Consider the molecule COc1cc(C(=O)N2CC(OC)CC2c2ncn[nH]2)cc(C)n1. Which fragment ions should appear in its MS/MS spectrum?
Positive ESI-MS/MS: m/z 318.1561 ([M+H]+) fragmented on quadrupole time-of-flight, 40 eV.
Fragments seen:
m/z 223.1087; I 10 | m/z 189.1032; I 8 | m/z 152.0719; I 8 | m/z 150.0554; I 100 | m/z 135.0669; I 10 | m/z 123.0679; I 26 | m/z 122.0604; I 64 | m/z 120.0566; I 9
Collision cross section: 174.4
